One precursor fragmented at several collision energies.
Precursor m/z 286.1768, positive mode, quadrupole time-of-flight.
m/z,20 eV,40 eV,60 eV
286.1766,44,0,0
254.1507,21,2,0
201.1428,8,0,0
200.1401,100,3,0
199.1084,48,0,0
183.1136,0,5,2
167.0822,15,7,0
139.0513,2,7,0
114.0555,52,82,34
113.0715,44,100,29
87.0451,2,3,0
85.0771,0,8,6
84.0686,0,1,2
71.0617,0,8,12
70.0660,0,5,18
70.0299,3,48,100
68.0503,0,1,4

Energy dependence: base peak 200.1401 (C9H18N3O2+) at low CE -> 70.0299 (C3H4NO+) at high CE.
1. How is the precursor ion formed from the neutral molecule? [M+H]+
2. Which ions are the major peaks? 254.1507 C12H20N3O3+, 200.1401 C9H18N3O2+, 199.1084 C9H15N2O3+, 167.0822 C8H11N2O2+, 114.0555 C5H8NO2+, 113.0715 C5H9N2O+, 71.0617 C3H7N2+, 70.0660 C4H8N+
3. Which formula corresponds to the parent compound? C13H23N3O4
4. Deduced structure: C1COCCN1C(=O)N1CCN(C(=O)CCOC)CC1
5. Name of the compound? 3-methoxy-1-[4-(morpholine-4-carbonyl)piperazin-1-yl]propan-1-one
